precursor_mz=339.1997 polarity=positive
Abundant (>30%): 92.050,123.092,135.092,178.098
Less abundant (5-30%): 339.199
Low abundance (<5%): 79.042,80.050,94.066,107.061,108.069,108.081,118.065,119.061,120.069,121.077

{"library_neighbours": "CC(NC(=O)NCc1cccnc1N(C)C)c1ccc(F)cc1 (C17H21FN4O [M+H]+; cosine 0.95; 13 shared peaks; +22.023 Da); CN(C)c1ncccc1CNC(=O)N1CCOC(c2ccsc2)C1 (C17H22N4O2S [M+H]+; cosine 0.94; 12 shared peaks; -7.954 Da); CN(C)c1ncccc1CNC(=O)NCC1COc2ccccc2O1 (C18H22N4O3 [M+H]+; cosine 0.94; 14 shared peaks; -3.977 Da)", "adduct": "[M+H]+", "formula": "C17H24F2N4O", "smiles": "CN(C)c1ncccc1CNC(=O)NC1CCC2(CC1)CC2(F)F", "name": "3-{1,1-difluorospiro[2.5]octan-6-yl}-1-{[2-(dimethylamino)pyridin-3-yl]methyl}urea", "instrument": "Bruker timsTOF Pro 2", "collision_energy": "stepped 20/40/60 eV", "ccs": "186.4"}
